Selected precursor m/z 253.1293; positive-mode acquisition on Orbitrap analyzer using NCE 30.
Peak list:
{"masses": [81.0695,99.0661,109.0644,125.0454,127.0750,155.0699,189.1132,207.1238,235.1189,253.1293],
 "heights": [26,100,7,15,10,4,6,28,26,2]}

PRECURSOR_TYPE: [M+H]+. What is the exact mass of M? 252.1222. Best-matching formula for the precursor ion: C11H17N4O3+. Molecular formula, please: C11H16N4O3. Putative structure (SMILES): Cc1nc(NC(=O)C2CCCC(C(=O)O)C2)n[nH]1.
